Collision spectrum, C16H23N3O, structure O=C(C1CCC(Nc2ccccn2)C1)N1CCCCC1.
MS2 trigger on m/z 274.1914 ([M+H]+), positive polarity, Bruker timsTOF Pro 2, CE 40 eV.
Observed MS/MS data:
189.102=95|180.139=20|171.092=22|161.108=15|152.144=3|133.076=3|121.040=56|119.061=2|112.076=68|105.045=5|95.061=100|86.097=15|84.081=5|78.035=16|69.071=14|67.055=4.
Collision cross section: 165.7
